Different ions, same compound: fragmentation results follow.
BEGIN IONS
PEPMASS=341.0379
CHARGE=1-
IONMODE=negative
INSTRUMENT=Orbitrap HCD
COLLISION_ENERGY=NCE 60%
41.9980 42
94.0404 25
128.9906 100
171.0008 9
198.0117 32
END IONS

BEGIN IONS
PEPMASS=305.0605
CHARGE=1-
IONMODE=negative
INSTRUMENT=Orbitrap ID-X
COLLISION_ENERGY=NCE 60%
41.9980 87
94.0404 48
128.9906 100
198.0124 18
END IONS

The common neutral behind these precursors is 306.0685 from 341.0379 as [M+Cl]-, 306.0678 from 305.0605 as [M-H]-.
Neutral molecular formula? C14H12ClFN4O. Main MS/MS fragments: from the [M+Cl]- precursor, 41.9980 CNO-. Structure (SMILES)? O=C(NC1CN(c2cnccn2)C1)c1cc(F)cc(Cl)c1.
